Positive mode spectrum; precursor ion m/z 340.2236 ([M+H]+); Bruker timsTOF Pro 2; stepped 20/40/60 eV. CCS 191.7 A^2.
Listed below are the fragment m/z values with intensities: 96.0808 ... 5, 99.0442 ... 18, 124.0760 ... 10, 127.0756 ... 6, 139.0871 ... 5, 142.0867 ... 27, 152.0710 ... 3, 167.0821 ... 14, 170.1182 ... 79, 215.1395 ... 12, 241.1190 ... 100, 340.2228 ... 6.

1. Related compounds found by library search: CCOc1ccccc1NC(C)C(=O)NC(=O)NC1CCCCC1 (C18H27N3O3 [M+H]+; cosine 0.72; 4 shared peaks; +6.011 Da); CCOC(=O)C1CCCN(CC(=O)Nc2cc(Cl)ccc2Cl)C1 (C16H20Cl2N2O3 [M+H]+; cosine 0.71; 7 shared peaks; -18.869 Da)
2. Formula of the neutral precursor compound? C17H29N3O4
3. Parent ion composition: C17H30N3O4+
4. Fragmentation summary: 241.1190 C11H17N2O4+; 170.1182 C9H16NO2+; 167.0821 C8H11N2O2+; 142.0867 C7H12NO2+; 99.0442 C5H7O2+
5. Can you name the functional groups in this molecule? ester, amide, imide, tertiary amine, urea, piperidine
6. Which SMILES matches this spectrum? C1CCC(C(=O)OCC)CN1CC(=O)NC(=O)NC1CCCCC1
